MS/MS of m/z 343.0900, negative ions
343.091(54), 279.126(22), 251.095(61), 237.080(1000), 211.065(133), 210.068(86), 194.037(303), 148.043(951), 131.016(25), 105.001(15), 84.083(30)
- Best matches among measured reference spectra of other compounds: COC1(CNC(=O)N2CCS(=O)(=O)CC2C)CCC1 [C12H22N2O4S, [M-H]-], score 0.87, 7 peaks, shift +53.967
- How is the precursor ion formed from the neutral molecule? [M-H]-
- Neutral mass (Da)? 344.0961
- Proposed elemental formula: C15H21ClN2O3S
- Which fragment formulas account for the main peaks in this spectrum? 237.080 C12H14ClN2O-; 194.037 C10H9ClNO-; 148.043 C5H10NO2S-
- Resolved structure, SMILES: CC1CS(=O)(=O)CCN1C(=O)NCCCc1cccc(Cl)c1
- MS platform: Bruker timsTOF Pro 2
- Collision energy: 20 eV
- Collision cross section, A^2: 180.8
